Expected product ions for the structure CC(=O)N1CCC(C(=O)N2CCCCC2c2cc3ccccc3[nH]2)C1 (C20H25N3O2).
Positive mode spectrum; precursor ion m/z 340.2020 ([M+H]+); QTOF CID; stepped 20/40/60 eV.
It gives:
strong [> 30 %]: [98.0604 [C5H8NO+], 184.1126 [C13H14N+], 340.2023 [C20H26N3O2+]]
medium [5–30 %]: [70.0652 [C4H8N+], 84.0807 [C5H10N+], 130.0657 [C9H8N+], 209.1288 [C11H17N2O2+], 223.1446 [C12H19N2O2+]]
CCS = 177.4
